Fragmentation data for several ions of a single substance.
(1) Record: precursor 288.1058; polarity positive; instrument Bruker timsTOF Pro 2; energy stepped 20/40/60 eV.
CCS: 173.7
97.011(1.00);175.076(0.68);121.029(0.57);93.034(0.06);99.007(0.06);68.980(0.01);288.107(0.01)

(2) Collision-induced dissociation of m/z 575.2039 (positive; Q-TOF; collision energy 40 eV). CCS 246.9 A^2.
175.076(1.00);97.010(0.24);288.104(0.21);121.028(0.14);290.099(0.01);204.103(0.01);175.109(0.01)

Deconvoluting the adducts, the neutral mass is 287.0985 from 288.1058 as [M+H]+, 287.0983 from 575.2039 as [2M+H]+.
- Deduce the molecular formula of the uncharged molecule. C16H17NO2S
- Annotate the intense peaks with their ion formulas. from the [M+H]+ precursor, 175.076 C11H11O2+; 121.029 C7H5O2+; 97.011 C5H5S+; 93.034 C6H5O+
- Molecular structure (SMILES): O(CC1CC1)c1ccc(C(=O)NCc2cccs2)cc1
